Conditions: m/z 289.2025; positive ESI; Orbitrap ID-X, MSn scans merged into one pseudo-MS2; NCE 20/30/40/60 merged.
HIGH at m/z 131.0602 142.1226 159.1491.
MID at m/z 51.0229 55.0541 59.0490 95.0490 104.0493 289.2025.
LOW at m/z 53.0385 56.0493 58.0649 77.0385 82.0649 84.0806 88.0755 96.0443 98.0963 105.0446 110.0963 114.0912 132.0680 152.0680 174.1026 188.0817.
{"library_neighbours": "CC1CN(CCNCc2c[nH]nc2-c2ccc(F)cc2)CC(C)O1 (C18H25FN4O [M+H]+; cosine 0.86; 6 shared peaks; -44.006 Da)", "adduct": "[M+H]+", "formula": "C16H24N4O", "fragments": "159.1491 C8H19N2O+; 142.1226 C8H16NO+; 131.0602 C8H7N2+", "diagnostic_ions": "84.0806 = tetrahydropyridinium (piperidine type); 77.0385 = phenyl", "smiles": "COCCN1CCC(NCc2ccc3nc[nH]c3c2)CC1"}
